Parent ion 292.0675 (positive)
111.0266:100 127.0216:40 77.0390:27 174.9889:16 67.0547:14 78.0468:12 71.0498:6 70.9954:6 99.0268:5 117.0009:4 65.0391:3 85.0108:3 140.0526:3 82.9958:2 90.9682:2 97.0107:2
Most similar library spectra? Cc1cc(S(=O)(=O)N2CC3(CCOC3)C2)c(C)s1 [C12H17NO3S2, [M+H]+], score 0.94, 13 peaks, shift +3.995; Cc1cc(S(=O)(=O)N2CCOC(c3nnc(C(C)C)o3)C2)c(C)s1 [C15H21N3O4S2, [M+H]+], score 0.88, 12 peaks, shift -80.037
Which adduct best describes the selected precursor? [M+H]+
Chemical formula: C11H17NO4S2
Can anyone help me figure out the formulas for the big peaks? 174.9889 C6H7O2S2+; 111.0266 C6H7S+; 99.0268 C5H7S+; 71.0498 C4H7O+; 67.0547 C5H7+; 65.0391 C5H5+
Proposed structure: S(=O)(=O)(c1cc(C)sc1C)N1CC(O)(COC)C1
MS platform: Bruker timsTOF Pro 2
Which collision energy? 40 eV
Collision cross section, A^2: 159.9
